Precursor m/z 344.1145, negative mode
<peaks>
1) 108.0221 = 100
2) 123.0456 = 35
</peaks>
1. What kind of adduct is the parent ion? [M-H]-
2. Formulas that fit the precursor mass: C18H19NO6 (+1.6 ppm), C14H18F3N5S (-5.0 ppm), C10H22F2N5O2PS (+5.2 ppm), C11H24FN3O4S2 (+7.4 ppm); 67 CHNOPSFCl formulas within 10 ppm
3. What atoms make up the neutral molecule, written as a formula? C18H19NO6
4. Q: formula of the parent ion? C18H18NO6-
5. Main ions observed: 123.0456 C7H7O2-, 108.0221 C6H4O2-
6. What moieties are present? carboxylic acid, amide, methoxy, benzene ring, pyrrolidine, furan
7. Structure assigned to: 1-{5-[(2-methoxyphenoxy)methyl]furan-2-carbonyl}pyrrolidine-2-carboxylic acid
8. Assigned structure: COc1ccccc1OCc1ccc(C(=O)N2CCCC2C(=O)O)o1
9. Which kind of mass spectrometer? Bruker timsTOF Pro 2
10. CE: 40 eV
11. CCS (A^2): 179.6
